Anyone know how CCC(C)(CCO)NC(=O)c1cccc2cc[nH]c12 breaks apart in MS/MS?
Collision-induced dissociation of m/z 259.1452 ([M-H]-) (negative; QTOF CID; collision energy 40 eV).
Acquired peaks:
141.0460(1.00), 116.0508(0.79), 159.0570(0.66), 114.0346(0.19), 213.1033(0.06), 259.1462(0.05)
144.0453(0.03), 158.0609(0.03)
